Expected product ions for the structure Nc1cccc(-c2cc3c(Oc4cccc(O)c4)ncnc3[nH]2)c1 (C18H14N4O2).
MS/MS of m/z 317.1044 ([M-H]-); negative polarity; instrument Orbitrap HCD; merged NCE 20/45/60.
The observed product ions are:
mz	INTENSITY %
182.0717	42
197.0826	3
224.0698	5
225.0774	40
274.0976	2
317.1032	100
